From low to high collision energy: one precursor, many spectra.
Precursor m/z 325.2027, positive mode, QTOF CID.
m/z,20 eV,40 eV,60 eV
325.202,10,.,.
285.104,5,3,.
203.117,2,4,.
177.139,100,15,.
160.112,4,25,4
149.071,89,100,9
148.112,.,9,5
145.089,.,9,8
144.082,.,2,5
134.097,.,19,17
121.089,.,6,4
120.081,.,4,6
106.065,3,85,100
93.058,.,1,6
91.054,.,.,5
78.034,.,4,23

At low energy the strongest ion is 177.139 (C11H17N2+), but at high energy 106.065 (C7H8N+) outgrows it.
Question: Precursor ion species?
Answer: [M+H]+
Question: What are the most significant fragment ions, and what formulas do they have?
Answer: 177.139 C11H17N2+; 160.112 C11H14N+; 149.071 C8H9N2O+; 134.097 C9H12N+; 106.065 C7H8N+; 78.034 C5H4N+
Question: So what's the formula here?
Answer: C19H24N4O
Question: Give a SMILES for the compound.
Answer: CC1CN(C)c2ccccc2CN1C(=O)NCCc1ccccn1
Question: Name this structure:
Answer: 1,3-dimethyl-N-[2-(pyridin-2-yl)ethyl]-2,3,4,5-tetrahydro-1H-1,4-benzodiazepine-4-carboxamide
